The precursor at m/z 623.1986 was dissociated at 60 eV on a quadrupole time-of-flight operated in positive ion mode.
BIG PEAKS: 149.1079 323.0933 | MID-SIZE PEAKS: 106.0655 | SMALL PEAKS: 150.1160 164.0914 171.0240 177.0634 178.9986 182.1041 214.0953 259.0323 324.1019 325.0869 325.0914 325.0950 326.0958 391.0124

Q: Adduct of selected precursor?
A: [2M+Na]+
Q: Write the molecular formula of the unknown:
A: C15H16N4OS
Q: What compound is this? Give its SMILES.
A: CC(c1ccccn1)N(C)Cc1nnc(-c2cccs2)o1
